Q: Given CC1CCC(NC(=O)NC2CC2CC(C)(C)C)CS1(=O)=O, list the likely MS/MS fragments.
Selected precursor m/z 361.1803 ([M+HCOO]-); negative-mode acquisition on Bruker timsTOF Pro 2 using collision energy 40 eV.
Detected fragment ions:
Major: [78.986 [CH3O2S-],107.017 [C3H7O2S-],145.034 [C6H9O2S-],169.136 [C9H17N2O-]]
Moderate: [162.061 [C6H12NO2S-]]
CCS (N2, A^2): 193.9
